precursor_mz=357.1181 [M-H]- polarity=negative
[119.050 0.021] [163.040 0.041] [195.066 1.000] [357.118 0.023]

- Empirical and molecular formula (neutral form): C16H22O9
- Report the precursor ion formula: C16H21O9-
- SMILES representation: COc1c(CCC(=O)O)cccc1OC1OC(CO)C(O)C(O)C1O
- Which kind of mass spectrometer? Orbitrap ID-X
- CE: 20% (normalized)
